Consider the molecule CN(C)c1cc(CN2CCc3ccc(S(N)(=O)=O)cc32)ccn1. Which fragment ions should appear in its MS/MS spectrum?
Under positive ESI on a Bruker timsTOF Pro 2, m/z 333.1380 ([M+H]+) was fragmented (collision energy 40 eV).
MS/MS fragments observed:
* [252.1499] 4 = C16H18N3+
* [136.1001] 100 = C8H12N2+
* [134.0843] 27 = C8H10N2+
* [123.0921] 3 = C7H11N2+
* [121.0763] 4 = C7H9N2+
* [119.0630] 3
* [107.0732] 7
* [93.0576] 4 = C6H7N+
CCS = 174.3
